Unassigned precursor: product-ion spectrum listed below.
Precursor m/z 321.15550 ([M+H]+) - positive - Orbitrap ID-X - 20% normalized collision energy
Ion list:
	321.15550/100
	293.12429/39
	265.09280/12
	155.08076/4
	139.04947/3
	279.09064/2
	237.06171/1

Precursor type [M+H]+; M(neutral) = 321.15550 - 1.0073 = 320.1482 Da.
Taking C15H20N4O4 from the 17 candidates at 5 ppm (-0.7 ppm error, RDBE 8).
Reading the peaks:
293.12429 C13H17N4O4+, loss of ethylene (C2H4)
265.09280 C11H13N4O4+, loss of C4H8
155.08076 C7H11N2O2+, loss of C8H10N2O2
Substructure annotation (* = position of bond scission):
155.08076 *n1ncc(C(=O)OCC)c1C
Hit: ethyl 1-(4,6-diethoxy-2-pyrimidinyl)-5-methyl-1H-pyrazole-4-carboxylate, C15H20N4O4, CCOC(=O)c1cnn(-c2nc(OCC)cc(OCC)n2)c1C
